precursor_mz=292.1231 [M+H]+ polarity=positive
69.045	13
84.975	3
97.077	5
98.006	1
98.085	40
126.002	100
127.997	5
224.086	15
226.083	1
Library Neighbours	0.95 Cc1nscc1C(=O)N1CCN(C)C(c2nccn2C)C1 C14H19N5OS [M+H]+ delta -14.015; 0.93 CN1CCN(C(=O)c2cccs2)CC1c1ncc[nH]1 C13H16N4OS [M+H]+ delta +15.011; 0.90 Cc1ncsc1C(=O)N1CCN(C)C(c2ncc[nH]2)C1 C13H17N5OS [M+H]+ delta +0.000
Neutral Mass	291.1154
Formula	C13H17N5OS
Groups	amide; tertiary amine; piperazine; imidazole
Smiles	Cc1nscc1C(=O)N1CCN(C)C(c2ncc[nH]2)C1
Instrument	Bruker timsTOF Pro 2
Collision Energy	40 eV
Ccs	163.6
